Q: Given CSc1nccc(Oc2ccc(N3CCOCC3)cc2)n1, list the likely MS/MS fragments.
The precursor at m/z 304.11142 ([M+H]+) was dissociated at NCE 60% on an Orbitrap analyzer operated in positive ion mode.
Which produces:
Tall (> 30 %):
105.05678 [C7H7N+] 125.01491 132.08028 [C9H10N+]
Medium (5–30 %):
91.05375 116.04874 [C8H6N+] 117.05694 [C8H7N+] 118.06458 [C8H8N+] 119.07222 [C8H9N+] 131.07249 [C9H9N+] 134.05959 [C8H8NO+] 144.05530 149.02295 160.08640 163.09871 [C10H13NO+] 164.07044 [C9H10NO2+] 174.02414 [C9H6N2S+] 176.03984 [C9H8N2S+] 189.04800 [C10H9N2S+] 212.08140 [C12H10N3O+] 220.06578
